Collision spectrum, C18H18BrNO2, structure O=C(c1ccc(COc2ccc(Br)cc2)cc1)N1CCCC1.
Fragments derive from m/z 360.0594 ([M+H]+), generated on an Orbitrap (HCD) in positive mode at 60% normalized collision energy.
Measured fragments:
                 m/z    RelativeIntensity
              55.054                0.030
              66.046                0.033
              90.046                0.171
              91.054                0.039
              98.060                0.055
             118.041                1.000
             122.036                0.022
             160.112                0.034
             161.120                0.031
             189.115                0.302
